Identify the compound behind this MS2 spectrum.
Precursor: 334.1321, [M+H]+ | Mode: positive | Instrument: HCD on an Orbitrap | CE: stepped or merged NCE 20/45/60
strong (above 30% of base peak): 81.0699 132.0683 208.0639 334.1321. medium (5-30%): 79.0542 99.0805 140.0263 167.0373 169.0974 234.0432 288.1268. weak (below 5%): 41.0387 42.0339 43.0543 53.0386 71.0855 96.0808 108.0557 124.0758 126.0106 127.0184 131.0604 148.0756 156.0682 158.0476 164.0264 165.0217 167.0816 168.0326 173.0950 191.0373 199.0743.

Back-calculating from [M+H]+, 334.1321 - 1.0073 yields a neutral mass of 333.1248 Da.
Elemental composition C17H20ClN3O2 (+1.3 ppm, RDBE 9), picked from 26 formulas within 5 ppm.
How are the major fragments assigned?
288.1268 C16H19ClN3+, loss of CH2O2
234.0432 C11H9ClN3O+, loss of C6H12O
208.0639 C10H11ClN3+, loss of C7H10O2
156.0682 C10H8N2+, loss of C7H13ClNO2
108.0557 C5H6N3+, loss of C12H15ClO2
99.0805 C6H11O+, loss of C11H10ClN3O
81.0699 C6H9+, loss of C11H12ClN3O2
79.0542 C6H7+, loss of C11H14ClN3O2
42.0339 C2H4N+, loss of C15H17ClN2O2
These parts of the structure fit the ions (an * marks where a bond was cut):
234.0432 *C(=O)Nc1cc(C)nn1-c1ccc(Cl)cc1
208.0639 *Nc1cc(C)nn1-c1ccc(Cl)cc1
156.0682 *c1ccc(-n2nc(C)cc2*)cc1
99.0805 *C1CCC(C)(C)O1
The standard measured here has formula C17H20ClN3O2 and structure Cc1cc(NC(=O)C2CCC(C)(C)O2)n(-c2ccc(Cl)cc2)n1.
